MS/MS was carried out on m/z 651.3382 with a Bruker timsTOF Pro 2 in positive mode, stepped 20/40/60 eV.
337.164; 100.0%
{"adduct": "[2M+Na]+", "formula": "C17H22N4O2", "fragments": "337.164 C17H22N4NaO2+"}
